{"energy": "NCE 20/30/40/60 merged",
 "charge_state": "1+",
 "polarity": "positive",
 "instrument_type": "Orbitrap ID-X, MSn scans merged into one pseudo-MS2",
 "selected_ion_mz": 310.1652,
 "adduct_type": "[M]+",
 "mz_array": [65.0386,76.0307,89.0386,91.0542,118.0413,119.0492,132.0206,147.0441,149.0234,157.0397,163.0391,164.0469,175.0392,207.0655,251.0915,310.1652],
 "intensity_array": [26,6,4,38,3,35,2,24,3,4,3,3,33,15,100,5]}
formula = C16H24NO5+
neutral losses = C3H9N (trimethylamine) to 251.0915
diagnostic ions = 163.0391 = caffeoyl acylium; 147.0441 = coumaroyl acylium; 91.0542 = benzyl/tropylium
class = Phenylpropanoids and polyketides > Cinnamic acids and derivatives > Hydroxycinnamic acids and derivatives
groups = ester, phenol, methoxy, quaternary ammonium, benzene ring
smiles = COc1cc(C=CC(=O)OCC[N+](C)(C)C)cc(OC)c1O
name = sinapine iodide
reported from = Arabidopsis thaliana, Brassica napus and 6 more
